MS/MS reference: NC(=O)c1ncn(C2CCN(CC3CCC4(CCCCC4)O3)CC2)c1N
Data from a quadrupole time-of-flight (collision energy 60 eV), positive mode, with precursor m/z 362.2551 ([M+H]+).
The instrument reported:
84.0815  70 <C5H10N+>
91.0545  53 <C7H7+>
93.0697  74 <C7H9+>
95.0865  66 <C7H11+>
96.0813  71 <C6H10N+>
98.0974  78 <C6H12N+>
122.0961  100 <C8H12N+>
236.2016  52 <C15H26NO+>
CCS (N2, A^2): 197.2
